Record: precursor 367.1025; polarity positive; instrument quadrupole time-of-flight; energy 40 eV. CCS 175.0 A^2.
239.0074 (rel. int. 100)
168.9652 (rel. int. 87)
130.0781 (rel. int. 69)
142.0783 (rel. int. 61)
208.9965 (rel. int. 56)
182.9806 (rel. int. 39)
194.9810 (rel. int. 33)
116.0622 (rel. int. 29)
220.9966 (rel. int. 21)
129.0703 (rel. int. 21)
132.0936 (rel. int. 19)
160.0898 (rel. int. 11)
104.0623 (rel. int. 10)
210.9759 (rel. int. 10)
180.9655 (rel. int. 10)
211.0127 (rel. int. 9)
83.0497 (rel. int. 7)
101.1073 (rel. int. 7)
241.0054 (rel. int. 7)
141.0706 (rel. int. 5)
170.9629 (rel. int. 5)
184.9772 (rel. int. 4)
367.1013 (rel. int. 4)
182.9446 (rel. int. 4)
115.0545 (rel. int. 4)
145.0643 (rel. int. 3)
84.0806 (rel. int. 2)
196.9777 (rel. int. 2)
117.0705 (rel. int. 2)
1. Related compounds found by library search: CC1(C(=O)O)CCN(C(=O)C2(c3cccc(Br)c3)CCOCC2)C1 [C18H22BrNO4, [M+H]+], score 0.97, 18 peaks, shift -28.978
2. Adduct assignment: [M+H]+
3. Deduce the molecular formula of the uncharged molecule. C17H23BrN2O2
4. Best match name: 1-{1-[4-(3-bromophenyl)oxane-4-carbonyl]pyrrolidin-3-yl}methanamine
5. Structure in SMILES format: C1CC(C(=O)N2CCC(CN)C2)(c2cccc(Br)c2)CCO1
